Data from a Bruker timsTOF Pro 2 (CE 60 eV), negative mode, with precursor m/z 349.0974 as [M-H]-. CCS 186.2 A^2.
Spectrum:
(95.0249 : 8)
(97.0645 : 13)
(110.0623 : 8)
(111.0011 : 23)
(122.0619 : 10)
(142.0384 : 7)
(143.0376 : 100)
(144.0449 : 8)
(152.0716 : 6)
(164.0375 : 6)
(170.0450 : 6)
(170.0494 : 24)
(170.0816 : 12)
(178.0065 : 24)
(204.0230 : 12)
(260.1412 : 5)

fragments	178.0065 C9H5ClNO-, 170.0494 C10H6N2O-, 111.0011 C6H4Cl-
formula	C17H19ClN2O4
smiles	O=C(O)CC1(NCc2cc(-c3ccc(Cl)cc3)no2)CCOCC1
name	2-[4-({[3-(4-chlorophenyl)-1,2-oxazol-5-yl]methyl}amino)oxan-4-yl]acetic acid
